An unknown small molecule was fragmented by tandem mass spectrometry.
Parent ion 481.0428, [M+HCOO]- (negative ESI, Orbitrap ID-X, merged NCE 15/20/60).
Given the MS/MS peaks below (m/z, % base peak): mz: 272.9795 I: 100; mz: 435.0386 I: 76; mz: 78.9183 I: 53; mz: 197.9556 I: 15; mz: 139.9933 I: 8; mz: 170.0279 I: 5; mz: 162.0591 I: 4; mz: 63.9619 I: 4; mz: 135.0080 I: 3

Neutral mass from [M+HCOO]-: 481.0428 - 44.9982 = 436.0446 Da.
Allowing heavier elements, C19H21BrN2O3S fits at -2.4 ppm (RDBE 10).
Major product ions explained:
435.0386 C19H20BrN2O3S-, loss of formic acid from the adduct (CH2O2)
197.9556 C7H5BrNO-, loss of C13H17NO4S
170.0279 C7H8NO2S-, loss of C13H14BrNO3
139.9933 C6H4O2S-, loss of C14H18BrN2O3
78.9183 Br-, loss of C20H22N2O5S; bromide
Portions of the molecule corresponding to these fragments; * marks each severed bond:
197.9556 *C(=O)Nc1cccc(Br)c1
170.0279 *c1ccc(S(=O)(=O)N(*)C)cc1
139.9933 *c1ccc(S(*)(=O)=O)cc1
Final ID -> CN(C1CCCC1)S(=O)(=O)c1ccc(C(=O)Nc2cccc(Br)c2)cc1 | C19H21BrN2O3S
